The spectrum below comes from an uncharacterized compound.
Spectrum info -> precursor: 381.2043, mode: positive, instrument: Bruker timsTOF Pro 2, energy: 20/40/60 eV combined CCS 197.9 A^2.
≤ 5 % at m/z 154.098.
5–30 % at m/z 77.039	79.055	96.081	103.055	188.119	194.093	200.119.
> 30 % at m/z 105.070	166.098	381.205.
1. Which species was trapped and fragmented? [M+H]+
2. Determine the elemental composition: C20H24N6O2
3. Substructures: amide; benzene ring; pyrazole
4. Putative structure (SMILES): Cc1cccc(Cn2nccc2NC(=O)Cn2nc3n(c2=O)CCCCC3)c1
